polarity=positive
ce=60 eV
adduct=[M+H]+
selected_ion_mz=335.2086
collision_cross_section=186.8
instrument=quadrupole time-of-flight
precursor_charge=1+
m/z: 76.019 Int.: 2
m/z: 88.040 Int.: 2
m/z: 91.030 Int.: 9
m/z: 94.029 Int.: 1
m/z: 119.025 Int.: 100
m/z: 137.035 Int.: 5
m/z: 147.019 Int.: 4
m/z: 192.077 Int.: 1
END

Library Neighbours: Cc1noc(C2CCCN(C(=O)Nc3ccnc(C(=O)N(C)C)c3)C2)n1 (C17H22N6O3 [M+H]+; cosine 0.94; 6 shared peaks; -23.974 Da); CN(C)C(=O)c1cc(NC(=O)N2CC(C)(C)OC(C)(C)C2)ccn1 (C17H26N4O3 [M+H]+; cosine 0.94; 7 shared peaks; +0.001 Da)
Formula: C17H26N4O3
Smiles: CC(C)CC1COCCN1C(=O)Nc1ccnc(C(=O)N(C)C)c1
